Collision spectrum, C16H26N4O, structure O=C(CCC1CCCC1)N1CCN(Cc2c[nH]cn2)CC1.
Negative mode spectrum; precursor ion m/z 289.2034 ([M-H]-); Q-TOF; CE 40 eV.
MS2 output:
>30%	165.1142 [C8H13N4-]
5-30%	79.0303 [C4H3N2-], 80.0383 [C4H4N2-], 81.0462 [C4H5N2-], 140.1073 [C8H14NO-], 154.1234 [C9H16NO-], 207.1500 [C12H19N2O-], 209.1661 [C12H21N2O-]
